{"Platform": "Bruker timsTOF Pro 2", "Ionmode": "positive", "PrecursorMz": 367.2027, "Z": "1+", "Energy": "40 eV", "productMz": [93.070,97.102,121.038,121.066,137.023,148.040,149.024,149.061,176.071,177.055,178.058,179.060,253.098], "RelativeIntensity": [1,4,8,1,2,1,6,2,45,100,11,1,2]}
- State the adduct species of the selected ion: [M+H]+
- Assign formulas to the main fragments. 177.055 C10H9O3+, 176.071 C10H10NO2+, 121.038 C6H5N2O+
- Loss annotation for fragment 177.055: C12H18N2
- Molecular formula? C22H26N2O3
- Exam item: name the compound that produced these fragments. N-(cyclohexylmethyl)-N-(pyridin-2-yl)-3,4-dihydro-2H-1,5-benzodioxepine-7-carboxamide
- Report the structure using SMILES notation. O=C(c1ccc2c(c1)OCCCO2)N(CC1CCCCC1)c1ccccn1
